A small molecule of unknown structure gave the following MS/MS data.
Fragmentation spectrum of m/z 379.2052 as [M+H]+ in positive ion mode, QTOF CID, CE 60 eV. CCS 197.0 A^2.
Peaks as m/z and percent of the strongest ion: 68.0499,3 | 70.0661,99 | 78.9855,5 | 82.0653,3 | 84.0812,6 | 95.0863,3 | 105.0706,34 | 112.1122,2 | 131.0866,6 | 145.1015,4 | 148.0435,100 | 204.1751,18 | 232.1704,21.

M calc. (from [M+H]+): 379.2052 - 1.0073 = 378.1979 Da
60 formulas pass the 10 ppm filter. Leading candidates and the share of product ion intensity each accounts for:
C20H30N2O3S +0.6 ppm, 100%
C14H31N6O2PS +3.3 ppm, 100%
C16H29F2N4O2P -4.5 ppm, 100%
C13H27FN8O2S +4.6 ppm, 100%
Spectrum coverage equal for C20H30N2O3S and C14H31N6O2PS. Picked C20H30N2O3S, +0.6 ppm, RDBE 7.
Product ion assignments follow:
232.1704 C15H22NO+, loss of C5H9NO2S
204.1751 C14H22N+, loss of C6H9NO3S
148.0435 C5H10NO2S+, loss of C15H21NO
131.0866 C10H11+, loss of C10H20N2O3S
105.0706 C8H9+, loss of C12H22N2O3S
84.0812 C5H10N+, loss of C15H21NO3S; tetrahydropyridinium (piperidine type)
70.0661 C4H8N+, loss of C16H23NO3S; pyrrolinium (proline/pyrrolidine immonium)
Substructures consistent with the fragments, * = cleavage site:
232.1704 *C(=O)N1CCC(CCc2ccc(C)cc2)CC1
204.1751 *N1CCC(CCc2ccc(C)cc2)CC1
148.0435 *C1CCCN1S(C)(=O)=O
131.0866 *C(*)CCc1ccc(C)cc1
Confirmed: Cc1ccc(CCC2CCN(C(=O)C3CCCN3S(C)(=O)=O)CC2)cc1 (C20H30N2O3S).
